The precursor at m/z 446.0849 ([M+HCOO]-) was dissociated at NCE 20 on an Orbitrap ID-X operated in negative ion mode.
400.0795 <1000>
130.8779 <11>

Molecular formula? C19H19N3O3S2. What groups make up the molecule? amide; sulfonamide; benzene ring; indole; piperidine; pyrrolidine; thiophene. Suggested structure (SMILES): c1csc(S(=O)(=O)NC2CC3CC2CN3C(=O)c2ccc3cc[nH]c3c2)c1.
